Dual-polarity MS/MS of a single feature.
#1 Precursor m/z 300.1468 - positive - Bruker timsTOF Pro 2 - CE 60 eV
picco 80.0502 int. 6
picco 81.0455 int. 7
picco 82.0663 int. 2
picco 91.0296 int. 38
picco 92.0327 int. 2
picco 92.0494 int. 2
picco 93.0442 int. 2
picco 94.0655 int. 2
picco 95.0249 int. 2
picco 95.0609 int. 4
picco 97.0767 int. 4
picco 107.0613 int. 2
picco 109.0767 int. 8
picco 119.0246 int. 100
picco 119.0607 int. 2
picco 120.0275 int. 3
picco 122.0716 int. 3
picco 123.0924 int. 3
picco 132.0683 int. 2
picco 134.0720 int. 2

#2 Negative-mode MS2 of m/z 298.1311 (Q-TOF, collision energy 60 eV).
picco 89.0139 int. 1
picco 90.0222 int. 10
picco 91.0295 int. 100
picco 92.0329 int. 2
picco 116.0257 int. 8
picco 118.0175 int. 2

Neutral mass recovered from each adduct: 299.1395 from 300.1468 as [M+H]+; 299.1384 from 298.1311 as [M-H]-.
- What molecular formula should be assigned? C15H17N5O2
- What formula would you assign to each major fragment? from the [M+H]+ precursor, 119.0246 C6H3N2O+; 109.0767 C6H9N2+; 91.0296 C5H3N2+; 81.0455 C4H5N2+; 80.0502 C5H6N+
- SMILES: CCn1cc(C2OCCC2NC(=O)c2c[nH]c(C#N)c2)cn1
